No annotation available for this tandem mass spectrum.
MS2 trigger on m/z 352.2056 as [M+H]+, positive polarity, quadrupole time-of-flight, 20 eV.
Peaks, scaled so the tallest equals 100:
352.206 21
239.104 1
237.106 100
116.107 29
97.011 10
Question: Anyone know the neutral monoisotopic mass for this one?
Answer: 351.1980
Question: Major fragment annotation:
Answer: 237.106 C12H17N2OS+; 116.107 C6H14NO+; 97.011 C5H5S+
Question: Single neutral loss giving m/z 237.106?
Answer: C6H13NO
Question: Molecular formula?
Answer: C18H29N3O2S
Question: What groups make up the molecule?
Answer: alcohol; tertiary amine; urea; piperidine; pyrrolidine; thiophene
Question: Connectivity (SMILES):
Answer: CC(O)C1CCN(C(=O)NCC2CCN(Cc3cccs3)CC2)C1
